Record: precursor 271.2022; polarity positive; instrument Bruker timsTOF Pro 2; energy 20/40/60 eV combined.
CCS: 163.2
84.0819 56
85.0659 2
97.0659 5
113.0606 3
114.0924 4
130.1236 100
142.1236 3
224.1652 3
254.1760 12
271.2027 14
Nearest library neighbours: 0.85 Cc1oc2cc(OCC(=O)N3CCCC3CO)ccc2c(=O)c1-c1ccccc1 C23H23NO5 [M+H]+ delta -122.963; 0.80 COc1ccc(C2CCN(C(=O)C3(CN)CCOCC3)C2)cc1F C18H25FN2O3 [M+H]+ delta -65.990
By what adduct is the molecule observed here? [M+H]+
Which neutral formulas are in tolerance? C14H26N2O3 (+2.1 ppm), C12H23FN6 (-7.0 ppm), C7H23FN8O2 (+7.9 ppm); 4 CHNOPSFCl formulas within 10 ppm
Predicted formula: C14H26N2O3
What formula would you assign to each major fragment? 254.1760 C14H24NO3+, 130.1236 C7H16NO+, 114.0924 C6H12NO+, 97.0659 C6H9O+, 84.0819 C5H10N+
Report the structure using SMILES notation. O(CC)C1CCCN(C(=O)C2(CN)CCOCC2)C1
